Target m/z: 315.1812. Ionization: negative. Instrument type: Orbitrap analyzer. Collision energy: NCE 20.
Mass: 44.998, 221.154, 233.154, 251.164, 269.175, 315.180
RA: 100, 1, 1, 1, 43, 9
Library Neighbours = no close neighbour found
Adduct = [M+HCOO]-
Formula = C15H26O4
Fragments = 269.175 C15H25O4-
Class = Alcohols and polyols
Np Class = Terpenoids; Sesquiterpenoids; Drimane sesquiterpenoids
Smiles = CC1(C)CCCC2(C)C1C(O)C=C(CO)C2(O)CO
Name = 12-Hydroxy-6-epi-albrassitriol
